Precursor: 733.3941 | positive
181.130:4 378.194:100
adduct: [2M+Na]+
formula: C19H25N5O2
precursor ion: C38H50N10NaO4+
instrument: Bruker timsTOF Pro 2
collision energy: 20 eV
ccs: 260.7
